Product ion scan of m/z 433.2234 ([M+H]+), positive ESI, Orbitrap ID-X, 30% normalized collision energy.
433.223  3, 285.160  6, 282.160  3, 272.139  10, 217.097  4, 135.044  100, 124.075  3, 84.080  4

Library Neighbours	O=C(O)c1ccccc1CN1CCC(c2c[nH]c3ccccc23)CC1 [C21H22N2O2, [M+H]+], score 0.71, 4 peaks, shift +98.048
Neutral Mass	432.2161
Candidate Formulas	C25H28N4O3 (0.0 ppm), C22H32ClF3N2O (+1.4 ppm), C13H32N6O10 (-4.3 ppm); 65 CHNOPSFCl formulas within 5 ppm
Formula	C25H28N4O3
Fragments	217.097 C12H13N2O2+, 135.044 C8H7O2+, 84.080 C5H10N+
Smiles	COc1ccccc1C(=O)NC1CCN(C(=O)c2cc(-c3ccc(C)cc3C)n[nH]2)CC1
